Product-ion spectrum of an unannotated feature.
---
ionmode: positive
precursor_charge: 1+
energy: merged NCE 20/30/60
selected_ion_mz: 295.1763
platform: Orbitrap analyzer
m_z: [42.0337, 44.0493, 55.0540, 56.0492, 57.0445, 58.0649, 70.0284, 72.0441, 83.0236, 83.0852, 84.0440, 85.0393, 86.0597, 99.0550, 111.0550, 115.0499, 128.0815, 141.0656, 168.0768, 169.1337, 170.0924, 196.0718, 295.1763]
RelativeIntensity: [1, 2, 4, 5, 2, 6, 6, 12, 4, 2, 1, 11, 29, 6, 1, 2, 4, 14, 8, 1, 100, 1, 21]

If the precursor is [M+H]+, then M = 295.1763 - 1.0073 = 294.1690 Da.
Candidates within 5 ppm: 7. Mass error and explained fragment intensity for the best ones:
C14H22N4O3 -0.6 ppm, 100%
C9H23ClN8O +2.3 ppm, 45%
C8H23N8O2P +2.9 ppm, 95%
For C14H22N4O3, m/z 169.1337 corresponds to C9H17N2O+; C8H23N8O2P offers no such fragment.
best_formula=C14H22N4O3 ppm_error=-0.6 rdbe=6
Peak-by-peak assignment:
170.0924 C7H12N3O2+, loss of C7H11NO
168.0768 C7H10N3O2+, loss of C7H13NO
141.0656 C6H9N2O2+, loss of C8H14N2O
99.0550 C4H7N2O+, loss of C10H16N2O2
86.0597 C4H8NO+, loss of C10H15N3O2
85.0393 C3H5N2O+, loss of C11H18N2O2
72.0441 C3H6NO+, loss of C11H17N3O2
70.0284 C3H4NO+, loss of C11H19N3O2
58.0649 C3H8N+, loss of C11H15N3O3
Portions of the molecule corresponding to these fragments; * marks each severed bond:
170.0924 *N1CCOC(c2nnc(C)o2)C1
168.0768 *N1CCOC(c2nnc(C)o2)C1
86.0597 *C1CN(*)CCO1
85.0393 *c1nnc(C)o1
Compound: Cc1nnc(C2CN(C(=O)NCC3CCCC3)CCO2)o1; Formula: C14H22N4O3
